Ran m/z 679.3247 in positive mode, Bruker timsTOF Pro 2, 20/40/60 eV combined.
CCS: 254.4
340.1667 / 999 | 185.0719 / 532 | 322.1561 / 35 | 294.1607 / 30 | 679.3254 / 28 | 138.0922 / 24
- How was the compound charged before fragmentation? [2M+H]+
- Which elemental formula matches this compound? C19H21N3O3
- Groups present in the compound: carboxylic acid, amide, benzene ring, piperidine, pyrazole
- SMILES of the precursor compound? Cc1ccn(-c2ccc(C(=O)N3CC4CCC3C(C(=O)O)C4)cc2)n1
